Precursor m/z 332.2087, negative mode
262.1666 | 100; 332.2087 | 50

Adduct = [M-H]-
Candidate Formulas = C17H35NOS2 (-0.1 ppm), C12H28ClN9 (+1.1 ppm), C17H27N5O2 (-1.5 ppm), C12H27F4N5O (+2.4 ppm), C14H28FN5O3 (-4.9 ppm); 6 CHNOPSFCl formulas within 5 ppm
Formula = C17H27N5O2
Smiles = CCCC(=O)N1CCCC1C(=O)NCc1nnc2n1CCCCC2
Instrument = Orbitrap ID-X
Collision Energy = 20% (normalized)
